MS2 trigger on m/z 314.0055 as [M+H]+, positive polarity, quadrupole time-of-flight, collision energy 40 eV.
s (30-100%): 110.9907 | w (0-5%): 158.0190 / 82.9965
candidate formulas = C8H6F3N3O5S (+0.6 ppm), C13H9ClFNO3S (+2.1 ppm), C12H9FNO4PS (+2.7 ppm), C14H4FN3O3S (+7.9 ppm), C10H3N9S2 (+9.4 ppm); 76 CHNOPSFCl formulas within 10 ppm
formula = C13H9ClFNO3S
smiles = c1(Cl)ccc(C(NC(=O)c2cccs2)C(=O)O)cc1F
